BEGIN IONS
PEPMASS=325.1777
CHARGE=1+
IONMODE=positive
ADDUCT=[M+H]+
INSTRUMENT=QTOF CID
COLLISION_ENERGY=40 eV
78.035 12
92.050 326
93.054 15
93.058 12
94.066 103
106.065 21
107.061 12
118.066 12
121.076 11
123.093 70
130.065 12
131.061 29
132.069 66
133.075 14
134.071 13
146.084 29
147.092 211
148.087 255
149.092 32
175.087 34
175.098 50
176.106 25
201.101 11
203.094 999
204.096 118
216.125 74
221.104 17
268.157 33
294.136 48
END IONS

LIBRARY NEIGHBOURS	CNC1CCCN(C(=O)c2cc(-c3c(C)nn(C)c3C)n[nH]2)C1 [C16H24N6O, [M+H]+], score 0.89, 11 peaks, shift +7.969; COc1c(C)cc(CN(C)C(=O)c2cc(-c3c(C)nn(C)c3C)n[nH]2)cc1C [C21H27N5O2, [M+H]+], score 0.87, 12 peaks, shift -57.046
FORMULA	C17H20N6O
PRECURSOR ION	C17H21N6O+
SMILES	Cc1nn(C)c(C)c1-c1cc(C(=O)N(C)Cc2cccnc2)[nH]n1
NAME	N,1',3',5'-tetramethyl-N-[(pyridin-3-yl)methyl]-1H,1'H-[3,4'-bipyrazole]-5-carboxamide
